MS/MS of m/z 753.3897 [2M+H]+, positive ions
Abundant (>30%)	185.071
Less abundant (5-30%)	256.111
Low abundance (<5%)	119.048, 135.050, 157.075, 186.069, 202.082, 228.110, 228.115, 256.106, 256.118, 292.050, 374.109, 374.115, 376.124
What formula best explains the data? C22H24N4O2. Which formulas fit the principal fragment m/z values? 185.071 C11H9N2O+. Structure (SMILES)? O=C(CN(C)C(=O)c1ccc(Cn2cccn2)cc1)Nc1c(C)cccc1C. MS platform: Bruker timsTOF Pro 2. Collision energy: 60 eV. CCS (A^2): 272.2.
